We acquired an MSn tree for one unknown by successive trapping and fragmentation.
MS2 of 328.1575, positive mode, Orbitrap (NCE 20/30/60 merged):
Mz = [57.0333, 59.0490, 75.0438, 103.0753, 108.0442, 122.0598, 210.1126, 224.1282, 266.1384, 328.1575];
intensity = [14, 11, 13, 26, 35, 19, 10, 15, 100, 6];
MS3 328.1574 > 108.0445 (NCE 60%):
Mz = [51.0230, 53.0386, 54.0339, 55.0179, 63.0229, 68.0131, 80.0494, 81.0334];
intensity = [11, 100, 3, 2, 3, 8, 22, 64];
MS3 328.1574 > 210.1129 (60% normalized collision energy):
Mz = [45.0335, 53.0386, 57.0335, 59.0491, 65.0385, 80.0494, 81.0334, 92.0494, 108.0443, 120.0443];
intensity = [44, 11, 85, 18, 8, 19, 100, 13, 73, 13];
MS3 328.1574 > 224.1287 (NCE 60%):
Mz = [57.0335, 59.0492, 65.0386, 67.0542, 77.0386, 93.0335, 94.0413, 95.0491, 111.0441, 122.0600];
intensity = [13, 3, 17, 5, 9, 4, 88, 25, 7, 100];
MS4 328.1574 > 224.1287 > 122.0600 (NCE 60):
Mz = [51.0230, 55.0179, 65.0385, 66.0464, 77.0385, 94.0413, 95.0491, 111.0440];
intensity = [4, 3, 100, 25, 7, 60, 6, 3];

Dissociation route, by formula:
C16H26NO4S+ -(C10H20O3S)-> C6H6NO+
C16H26NO4S+ -(C5H10OS)-> C11H16NO3+
C16H26NO4S+ -(C4H8OS)-> C12H18NO3+ -(C5H10O2)-> C7H8NO+
Give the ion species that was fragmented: [M]+. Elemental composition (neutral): C16H26NO4S+. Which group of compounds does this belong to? Phenol ethers. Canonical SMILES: C(CC(=O)Nc1ccc(OCC(O)COCC)cc1)[S+](C)C. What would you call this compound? Suplatast.
